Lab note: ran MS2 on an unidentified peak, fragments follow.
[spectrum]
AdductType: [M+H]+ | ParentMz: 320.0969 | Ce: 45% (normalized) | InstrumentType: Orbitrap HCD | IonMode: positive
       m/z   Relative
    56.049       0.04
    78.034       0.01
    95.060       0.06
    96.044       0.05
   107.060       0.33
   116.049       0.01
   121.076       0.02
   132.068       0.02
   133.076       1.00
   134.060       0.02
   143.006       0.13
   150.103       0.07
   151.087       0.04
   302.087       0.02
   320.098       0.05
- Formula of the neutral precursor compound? C16H15ClFN3O
- SMILES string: O=C(Cc1c(F)cccc1Cl)NC1CN(c2ccccn2)C1
